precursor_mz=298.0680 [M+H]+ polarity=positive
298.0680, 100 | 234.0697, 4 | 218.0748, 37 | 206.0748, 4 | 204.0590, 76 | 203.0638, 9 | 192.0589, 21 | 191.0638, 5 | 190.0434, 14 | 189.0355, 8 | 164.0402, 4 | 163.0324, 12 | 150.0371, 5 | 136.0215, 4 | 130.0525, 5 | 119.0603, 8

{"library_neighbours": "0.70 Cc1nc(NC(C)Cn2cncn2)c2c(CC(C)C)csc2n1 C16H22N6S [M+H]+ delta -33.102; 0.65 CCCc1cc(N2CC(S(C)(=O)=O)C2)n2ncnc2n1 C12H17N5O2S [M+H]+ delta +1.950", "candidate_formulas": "C12H15N3O2S2 (+0.5 ppm), C11H15Cl2F2N3 (-1.3 ppm), C11H11N3O7 (+3.4 ppm); 27 CHNOPSFCl formulas within 5 ppm", "formula": "C12H15N3O2S2", "rdbe": "7", "smiles": "Cc1nc(N2CC(S(C)(=O)=O)C2)c2c(C)csc2n1", "name": "1-{2,5-dimethylthieno[2,3-d]pyrimidin-4-yl}-3-methanesulfonylazetidine", "instrument": "Orbitrap ID-X, MSn scans merged into one pseudo-MS2", "collision_energy": "NCE 20/40/45/60 merged"}
